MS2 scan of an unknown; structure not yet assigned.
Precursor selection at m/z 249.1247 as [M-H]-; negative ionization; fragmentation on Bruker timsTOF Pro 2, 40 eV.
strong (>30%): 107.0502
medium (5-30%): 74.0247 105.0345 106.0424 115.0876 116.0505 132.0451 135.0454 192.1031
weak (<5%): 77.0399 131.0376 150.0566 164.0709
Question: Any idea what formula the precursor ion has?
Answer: C13H17N2O3-
Question: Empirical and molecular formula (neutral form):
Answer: C13H18N2O3
Question: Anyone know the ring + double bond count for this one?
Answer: 6
Question: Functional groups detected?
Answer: amide; phenol; benzene ring
Question: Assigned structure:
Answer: N(CCC)C(=O)CNC(=O)c1cc(C)ccc1O
